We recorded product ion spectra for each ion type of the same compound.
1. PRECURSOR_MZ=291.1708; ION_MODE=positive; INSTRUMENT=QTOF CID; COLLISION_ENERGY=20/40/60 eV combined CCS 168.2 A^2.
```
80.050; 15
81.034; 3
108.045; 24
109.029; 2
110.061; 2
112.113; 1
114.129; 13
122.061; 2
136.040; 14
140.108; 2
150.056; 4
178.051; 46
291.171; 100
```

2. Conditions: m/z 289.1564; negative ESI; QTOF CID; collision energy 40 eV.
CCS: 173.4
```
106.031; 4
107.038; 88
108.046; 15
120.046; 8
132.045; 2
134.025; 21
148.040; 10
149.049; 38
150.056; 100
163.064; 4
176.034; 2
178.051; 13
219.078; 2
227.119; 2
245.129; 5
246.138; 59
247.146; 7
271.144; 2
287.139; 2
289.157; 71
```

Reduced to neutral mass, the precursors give 290.1635 from 291.1708 as [M+H]+, 290.1637 from 289.1564 as [M-H]-.
- Composition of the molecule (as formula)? C16H22N2O3
- What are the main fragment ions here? from the [M-H]- precursor, 246.138 C14H18N2O2-; 150.056 C8H8NO2-; 149.049 C8H7NO2-; 134.025 C7H4NO2-; 107.038 C6H5NO-
- SMILES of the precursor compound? CC(=O)Nc1ccc(O)c(C(=O)N2CCCCCCC2)c1
